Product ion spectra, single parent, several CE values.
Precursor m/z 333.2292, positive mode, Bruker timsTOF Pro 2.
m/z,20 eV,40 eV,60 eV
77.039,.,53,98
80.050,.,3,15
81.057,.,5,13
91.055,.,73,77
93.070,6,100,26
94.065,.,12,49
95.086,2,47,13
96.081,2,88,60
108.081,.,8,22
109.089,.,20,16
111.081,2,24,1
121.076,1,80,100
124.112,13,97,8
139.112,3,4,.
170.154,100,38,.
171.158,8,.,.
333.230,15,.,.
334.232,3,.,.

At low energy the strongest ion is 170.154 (C10H20NO+), but at high energy 121.076 (C7H9N2+) outgrows it.
Which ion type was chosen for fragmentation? [M+H]+. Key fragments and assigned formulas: 170.154 C10H20NO+; 124.112 C8H14N+; 121.076 C7H9N2+; 111.081 C7H11O+; 109.089 C7H11N+; 108.081 C7H10N+; 96.081 C6H10N+; 95.086 C7H11+. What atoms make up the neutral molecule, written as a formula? C18H28N4O2. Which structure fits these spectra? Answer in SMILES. C1CC2(C1)C(OCC)CC2N(C)C(=O)NC1CCc2cn[nH]c2C1. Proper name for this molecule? 3-{3-ethoxyspiro[3.3]heptan-1-yl}-3-methyl-1-(4,5,6,7-tetrahydro-1H-indazol-6-yl)urea.
